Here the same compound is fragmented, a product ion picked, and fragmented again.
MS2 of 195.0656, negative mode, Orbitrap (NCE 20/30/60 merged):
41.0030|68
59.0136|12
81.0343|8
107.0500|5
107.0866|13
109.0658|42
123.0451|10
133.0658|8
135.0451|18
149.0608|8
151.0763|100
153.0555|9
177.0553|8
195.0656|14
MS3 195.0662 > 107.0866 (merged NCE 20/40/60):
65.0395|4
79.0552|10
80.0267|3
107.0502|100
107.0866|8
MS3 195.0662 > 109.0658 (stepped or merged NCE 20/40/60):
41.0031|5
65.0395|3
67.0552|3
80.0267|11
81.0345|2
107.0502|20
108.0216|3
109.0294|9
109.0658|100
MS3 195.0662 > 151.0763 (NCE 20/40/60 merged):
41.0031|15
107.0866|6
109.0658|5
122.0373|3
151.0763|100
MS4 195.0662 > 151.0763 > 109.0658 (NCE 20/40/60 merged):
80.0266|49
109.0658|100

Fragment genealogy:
C10H11O4- -(C2O4)-> C8H11-
C10H11O4- -(C3H2O3)-> C7H9O-
C10H11O4- -(CO2)-> C9H11O2- -(C2H2O)-> C7H9O-
1. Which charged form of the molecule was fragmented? [M-H]-
2. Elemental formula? C10H12O4
3. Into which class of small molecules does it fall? Pyranones and derivatives
4. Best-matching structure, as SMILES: Cc1oc(=O)ccc1CCCC(=O)O
